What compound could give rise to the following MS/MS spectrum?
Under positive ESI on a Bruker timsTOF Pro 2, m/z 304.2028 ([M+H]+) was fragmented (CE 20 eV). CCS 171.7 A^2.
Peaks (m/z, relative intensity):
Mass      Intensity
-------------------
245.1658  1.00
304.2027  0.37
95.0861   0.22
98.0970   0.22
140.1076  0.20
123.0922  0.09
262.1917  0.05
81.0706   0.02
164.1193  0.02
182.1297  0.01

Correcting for [M+H]+, the parent compound comes out at 304.2028 - 1.0073 = 303.1955 Da.
11 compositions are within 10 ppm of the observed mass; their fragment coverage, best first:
C10H22FN9O +7.9 ppm, 99%
C17H25N3O2 +2.8 ppm, 96%
C12H26ClN7 +5.6 ppm, 84%
C14H26FN3O3 -1.0 ppm, 41%
C14H29N3O2S -8.3 ppm, 41%
Equal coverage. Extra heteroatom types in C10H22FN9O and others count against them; C17H25N3O2 stands (+2.8 ppm, RDBE 7).
Assigned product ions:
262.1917 C15H24N3O+, loss of ketene (C2H2O)
245.1658 C15H21N2O+, loss of C2H5NO
140.1076 C8H14NO+, loss of C9H12N2O
123.0922 C7H11N2+, loss of C10H15NO2
98.0970 C6H12N+, loss of C11H14N2O2
95.0861 C7H11+, loss of C10H15N3O2
Each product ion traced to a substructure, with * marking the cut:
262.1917 *NC1(c2noc(C3(C)CC=CCC3)n2)CCCCC1
245.1658 *C1(c2noc(C3(C)CC=CCC3)n2)CCCCC1
140.1076 *C1(NC(C)=O)CCCCC1
98.0970 *NC1(*)CCCCC1
The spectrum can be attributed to N-{1-[5-(1-methylcyclohex-3-en-1-yl)-1,2,4-oxadiazol-3-yl]cyclohexyl}acetamide, C17H25N3O2, CC(=O)NC1(c2noc(C3(C)CC=CCC3)n2)CCCCC1.
